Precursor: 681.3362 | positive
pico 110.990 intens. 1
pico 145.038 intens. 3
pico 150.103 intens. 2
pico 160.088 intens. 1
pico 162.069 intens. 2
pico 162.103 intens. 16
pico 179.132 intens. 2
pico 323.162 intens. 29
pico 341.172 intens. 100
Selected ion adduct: [2M+H]+
Formula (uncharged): C17H20N6O2
Looking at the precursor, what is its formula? C34H41N12O4+
Elucidated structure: Cn1cnnc1C1CC(O)C(CNC(=O)c2cn3ccccc3n2)C1
Instrument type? Bruker timsTOF Pro 2
Which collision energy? 20/40/60 eV combined
CCS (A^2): 246.6
